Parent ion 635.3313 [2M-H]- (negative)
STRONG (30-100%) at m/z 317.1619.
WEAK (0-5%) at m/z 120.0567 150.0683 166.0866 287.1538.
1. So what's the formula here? C16H22N4O3
2. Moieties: amide; furan
3. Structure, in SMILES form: CCc1cc(C)c(C(=O)N(C)CC2OCCC2c2ncn[nH]2)o1
4. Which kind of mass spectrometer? Bruker timsTOF Pro 2
5. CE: 40 eV
6. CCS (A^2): 246.1
